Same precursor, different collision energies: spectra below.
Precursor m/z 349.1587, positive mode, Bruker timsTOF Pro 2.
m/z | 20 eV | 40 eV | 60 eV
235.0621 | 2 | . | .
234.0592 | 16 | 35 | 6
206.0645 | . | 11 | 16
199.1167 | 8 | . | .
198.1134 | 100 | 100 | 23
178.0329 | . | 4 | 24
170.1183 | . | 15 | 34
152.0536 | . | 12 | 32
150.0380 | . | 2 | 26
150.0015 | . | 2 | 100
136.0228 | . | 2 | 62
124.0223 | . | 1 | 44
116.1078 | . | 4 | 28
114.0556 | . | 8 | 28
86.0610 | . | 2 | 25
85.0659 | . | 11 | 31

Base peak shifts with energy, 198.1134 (C10H16NO3+) first, then 150.0015 (C7H4NOS+) at the top of the ramp.
Fragmented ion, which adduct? [M+H]+
Fragment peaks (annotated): 234.0592 C12H12NO2S+, 206.0645 C11H12NOS+, 198.1134 C10H16NO3+, 178.0329 C9H8NOS+, 170.1183 C9H16NO2+, 152.0536 C8H10NS+, 150.0380 C8H8NS+, 150.0015 C7H4NOS+
Top-ranked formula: C18H24N2O3S
Structure, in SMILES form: c1ccc2c(c1)SCCN2C(=O)CCC(=O)N(C)CC1CCCO1
